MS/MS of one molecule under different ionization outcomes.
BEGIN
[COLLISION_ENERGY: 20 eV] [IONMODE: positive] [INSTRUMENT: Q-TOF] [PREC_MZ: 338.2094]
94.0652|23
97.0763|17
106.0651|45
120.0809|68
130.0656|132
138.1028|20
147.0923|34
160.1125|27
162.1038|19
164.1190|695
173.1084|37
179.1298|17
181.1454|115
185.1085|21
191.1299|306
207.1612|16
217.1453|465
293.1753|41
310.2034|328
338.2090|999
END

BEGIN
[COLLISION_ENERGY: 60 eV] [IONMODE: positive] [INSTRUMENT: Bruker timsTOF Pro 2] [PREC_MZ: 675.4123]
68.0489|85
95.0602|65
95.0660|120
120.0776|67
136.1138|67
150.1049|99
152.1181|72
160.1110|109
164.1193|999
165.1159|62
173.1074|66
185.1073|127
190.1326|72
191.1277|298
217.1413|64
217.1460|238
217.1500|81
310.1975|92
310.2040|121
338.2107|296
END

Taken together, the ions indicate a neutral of 337.2021 from 338.2094 as [M+H]+; 337.2025 from 675.4123 as [2M+H]+.
Formula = C18H23N7
Fragments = from the [M+H]+ precursor, 217.1453 C12H17N4+, 191.1299 C10H15N4+, 181.1454 C9H17N4+, 164.1190 C9H14N3+, 147.0923 C9H11N2+
Smiles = CC(C)c1nc2n(n1)CC(NCc1cn(-c3ccccc3)nn1)CC2
